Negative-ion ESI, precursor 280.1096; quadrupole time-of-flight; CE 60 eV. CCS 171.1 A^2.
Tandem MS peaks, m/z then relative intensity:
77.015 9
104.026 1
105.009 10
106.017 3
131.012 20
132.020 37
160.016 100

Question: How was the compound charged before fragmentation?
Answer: [M-H]-
Question: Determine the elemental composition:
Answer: C16H15N3O2
Question: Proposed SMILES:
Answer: Cc1noc2ncc(NC(=O)C(C)c3ccccc3)cc12
